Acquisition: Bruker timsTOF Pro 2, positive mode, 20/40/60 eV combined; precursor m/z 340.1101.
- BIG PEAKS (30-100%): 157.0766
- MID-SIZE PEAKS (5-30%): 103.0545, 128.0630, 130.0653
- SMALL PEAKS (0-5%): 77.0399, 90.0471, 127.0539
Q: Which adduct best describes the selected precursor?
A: [M+H]+
Q: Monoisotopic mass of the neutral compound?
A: 339.1041
Q: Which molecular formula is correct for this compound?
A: C18H17N3O2S
Q: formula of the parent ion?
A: C18H18N3O2S+
Q: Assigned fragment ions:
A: 157.0766 C10H9N2+
Q: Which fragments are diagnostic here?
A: 77.0399 = phenyl
Q: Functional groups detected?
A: amide; benzene ring; pyrazole
Q: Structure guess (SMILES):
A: O=C(CS(=O)Cc1ccc(-n2cccn2)cc1)Nc1ccccc1
Q: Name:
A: N-phenyl-2-{[4-(1H-pyrazol-1-yl)phenyl]methanesulfinyl}acetamide
